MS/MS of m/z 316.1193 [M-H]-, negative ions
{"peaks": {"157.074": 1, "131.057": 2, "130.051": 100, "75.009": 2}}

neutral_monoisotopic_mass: 317.1263. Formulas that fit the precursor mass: C13H15F4N5 (+0.7 ppm), C17H19NO5 (+0.8 ppm), C9H23N3O7S (+2.9 ppm), C10H17ClFN9 (-4.3 ppm), C10H16FN7O4 (+5.7 ppm); 46 CHNOPSFCl formulas within 10 ppm. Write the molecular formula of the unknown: C17H19NO5. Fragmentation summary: 130.051 C5H8NO3-. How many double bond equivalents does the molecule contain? 9. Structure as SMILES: Cc1ccc2c(CC(=O)N3CCOC(C(=O)O)C3)coc2c1C. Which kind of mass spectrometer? Bruker timsTOF Pro 2. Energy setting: 60 eV. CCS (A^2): 180.7.
